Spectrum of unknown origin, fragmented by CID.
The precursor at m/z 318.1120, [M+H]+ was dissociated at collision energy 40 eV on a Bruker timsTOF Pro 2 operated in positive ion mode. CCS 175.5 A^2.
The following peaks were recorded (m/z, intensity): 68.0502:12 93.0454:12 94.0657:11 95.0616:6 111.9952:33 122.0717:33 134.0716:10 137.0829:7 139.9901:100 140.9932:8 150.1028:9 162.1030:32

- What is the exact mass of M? 317.1043
- Determine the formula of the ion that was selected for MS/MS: C15H17ClN5O+
- What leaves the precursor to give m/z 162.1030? C6H5ClN2O
- State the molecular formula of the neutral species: C15H16ClN5O
- Report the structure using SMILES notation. O=C(NCc1nnc(C2CC2)n1C1CC1)c1ccncc1Cl
